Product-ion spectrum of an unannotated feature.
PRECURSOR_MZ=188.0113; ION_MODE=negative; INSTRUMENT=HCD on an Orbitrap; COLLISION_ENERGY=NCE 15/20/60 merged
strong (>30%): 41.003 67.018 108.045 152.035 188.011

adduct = [M-H]-
neutral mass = 189.0193
precursor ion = C7H7ClNO3-
fragments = 152.035 C7H6NO3-; 108.045 C6H6NO-; 67.018 C4H3O-
neutral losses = ClH (hydrogen chloride) to 152.035
formula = C7H8ClNO3
rdbe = 4
groups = carboxylic acid, aryl chloride
smiles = Cc1noc(Cl)c1CCC(=O)O
